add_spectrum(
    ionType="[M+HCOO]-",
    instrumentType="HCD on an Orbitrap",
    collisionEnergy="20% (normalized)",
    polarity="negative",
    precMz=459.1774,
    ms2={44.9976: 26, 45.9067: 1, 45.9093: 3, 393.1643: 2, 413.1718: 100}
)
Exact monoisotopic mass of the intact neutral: 414.1789. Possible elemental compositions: C20H28F2N2O3S (+0.8 ppm), C16H32Cl2N4O4 (-2.1 ppm), C24H31O2PS (+2.3 ppm), C19H27FN2O7 (-2.5 ppm); 61 CHNOPSFCl formulas within 5 ppm. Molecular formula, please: C20H28F2N2O3S. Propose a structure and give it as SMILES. Cc1ccc(S(=O)(=O)N2CCCCC2)cc1C(=O)NCC1CCC(F)(F)CC1.
